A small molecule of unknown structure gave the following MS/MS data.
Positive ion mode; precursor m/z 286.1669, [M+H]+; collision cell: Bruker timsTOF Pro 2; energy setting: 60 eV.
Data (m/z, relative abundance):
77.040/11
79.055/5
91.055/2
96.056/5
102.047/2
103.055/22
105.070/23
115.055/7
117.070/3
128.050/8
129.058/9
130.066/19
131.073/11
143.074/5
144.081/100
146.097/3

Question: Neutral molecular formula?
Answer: C15H19N5O
Question: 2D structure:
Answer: CN1Cc2ccccc2C(NC(=O)CCc2nnc[nH]2)C1
